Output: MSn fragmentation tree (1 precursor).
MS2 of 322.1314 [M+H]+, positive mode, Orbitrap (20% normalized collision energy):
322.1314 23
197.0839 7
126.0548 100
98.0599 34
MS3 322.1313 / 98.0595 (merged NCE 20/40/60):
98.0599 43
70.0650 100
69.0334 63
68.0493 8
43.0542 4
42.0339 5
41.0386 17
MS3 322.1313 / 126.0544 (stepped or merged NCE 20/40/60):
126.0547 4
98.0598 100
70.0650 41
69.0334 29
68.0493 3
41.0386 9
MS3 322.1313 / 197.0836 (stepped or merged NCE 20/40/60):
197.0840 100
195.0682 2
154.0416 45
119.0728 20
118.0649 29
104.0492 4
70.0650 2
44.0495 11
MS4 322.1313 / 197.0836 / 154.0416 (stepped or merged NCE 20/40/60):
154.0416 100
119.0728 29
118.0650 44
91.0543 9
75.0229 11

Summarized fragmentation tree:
C16H21ClN3O2+, minus C11H13ClN2O gives C5H8NO+
C16H21ClN3O2+, minus C10H13ClN2 gives C6H8NO2+
C16H21ClN3O2+, minus C6H7NO2 gives C10H14ClN2+, minus C2H5N gives C8H9ClN+
- Neutral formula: C16H20ClN3O2
- Structure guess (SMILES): O=C(CN1CCCC1=O)N1CCN(c2cccc(Cl)c2)CC1
